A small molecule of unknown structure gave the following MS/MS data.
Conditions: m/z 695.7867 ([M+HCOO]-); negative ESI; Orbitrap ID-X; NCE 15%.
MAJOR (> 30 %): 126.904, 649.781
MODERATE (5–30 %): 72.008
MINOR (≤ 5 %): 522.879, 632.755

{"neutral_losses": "CH2O2 (formic acid from the adduct) to 649.781", "formula": "C15H12I3NO4", "name": "liothyronine", "smiles": "NC(Cc1cc(I)c(Oc2ccc(O)c(I)c2)c(I)c1)C(=O)O"}
